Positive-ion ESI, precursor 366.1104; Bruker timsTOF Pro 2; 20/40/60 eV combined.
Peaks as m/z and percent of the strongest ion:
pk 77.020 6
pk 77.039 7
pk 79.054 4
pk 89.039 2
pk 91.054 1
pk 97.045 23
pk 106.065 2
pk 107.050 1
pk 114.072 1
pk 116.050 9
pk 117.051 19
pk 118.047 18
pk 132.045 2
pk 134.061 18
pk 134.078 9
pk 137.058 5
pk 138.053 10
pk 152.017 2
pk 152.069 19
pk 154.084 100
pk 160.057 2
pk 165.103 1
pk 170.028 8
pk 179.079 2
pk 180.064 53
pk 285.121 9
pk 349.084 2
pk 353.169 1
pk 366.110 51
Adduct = [M+H]+
Neutral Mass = 365.1021
Precursor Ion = C14H19F3N3O3S+
Fragments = 180.064 C7H9F3NO+; 154.084 C6H11F3N+; 152.069 C6H9F3N+; 138.053 C5H7F3N+; 118.047 C5H6F2N+; 117.051 C6H7F2+; 116.050 C8H6N+; 97.045 C6H6F+
Diagnostic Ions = 77.039 = phenyl
Formula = C14H18F3N3O3S
Rdbe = 6
Groups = sulfonamide; urea; benzene ring; piperidine; trifluoromethyl
Smiles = NS(=O)(=O)c1cccc(CNC(=O)N2CCC(C(F)(F)F)CC2)c1
Name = N-[(3-sulfamoylphenyl)methyl]-4-(trifluoromethyl)piperidine-1-carboxamide
